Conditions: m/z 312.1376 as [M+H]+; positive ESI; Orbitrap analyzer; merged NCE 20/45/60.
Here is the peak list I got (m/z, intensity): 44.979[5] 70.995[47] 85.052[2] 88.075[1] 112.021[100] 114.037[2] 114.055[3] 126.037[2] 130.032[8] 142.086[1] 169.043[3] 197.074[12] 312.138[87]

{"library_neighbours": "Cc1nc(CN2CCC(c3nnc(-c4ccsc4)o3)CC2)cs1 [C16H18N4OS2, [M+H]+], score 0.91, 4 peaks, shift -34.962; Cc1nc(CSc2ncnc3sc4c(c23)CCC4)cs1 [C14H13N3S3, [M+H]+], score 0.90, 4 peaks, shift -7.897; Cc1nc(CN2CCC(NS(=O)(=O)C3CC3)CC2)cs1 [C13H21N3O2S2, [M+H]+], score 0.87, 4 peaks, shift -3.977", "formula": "C14H21N3O3S", "precursor_ion": "C14H22N3O3S+", "smiles": "Cc1nc(CN2CCOC(C(=O)N3CCOCC3)C2)cs1"}
